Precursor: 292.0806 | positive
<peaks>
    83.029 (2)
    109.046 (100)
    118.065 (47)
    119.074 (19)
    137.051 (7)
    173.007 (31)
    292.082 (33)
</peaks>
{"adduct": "[M+H-NH3]+", "neutral_mass": "308.0995", "formula": "C15H17FN2O2S", "precursor_ion": "C15H15FNO2S+", "diagnostic_ions": "109.046 = fluorobenzyl", "smiles": "Cc1c(F)cccc1S(=O)(=O)NCC(N)c1ccccc1", "instrument": "Bruker timsTOF Pro 2", "collision_energy": "20 eV", "ccs": "160.7"}
